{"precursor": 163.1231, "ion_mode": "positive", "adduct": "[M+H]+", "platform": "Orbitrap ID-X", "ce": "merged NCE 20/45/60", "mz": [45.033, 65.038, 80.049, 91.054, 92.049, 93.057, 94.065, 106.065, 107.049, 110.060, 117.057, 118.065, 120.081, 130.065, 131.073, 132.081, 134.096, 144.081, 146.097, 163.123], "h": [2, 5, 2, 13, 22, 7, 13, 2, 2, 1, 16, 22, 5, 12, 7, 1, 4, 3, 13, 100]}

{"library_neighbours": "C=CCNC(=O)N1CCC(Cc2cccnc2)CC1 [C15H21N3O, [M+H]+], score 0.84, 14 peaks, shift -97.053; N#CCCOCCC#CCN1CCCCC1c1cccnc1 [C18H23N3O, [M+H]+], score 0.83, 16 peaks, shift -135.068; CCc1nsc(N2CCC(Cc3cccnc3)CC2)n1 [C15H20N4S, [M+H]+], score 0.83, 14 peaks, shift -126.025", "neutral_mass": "162.1157", "formula": "C10H14N2", "precursor_ion": "C10H15N2+", "class": "Alkaloids and derivatives", "smiles": "c1cncc(C2CCCCN2)c1", "name": "3-(piperidin-2-yl)pyridine", "main_family": "Solanaceae"}
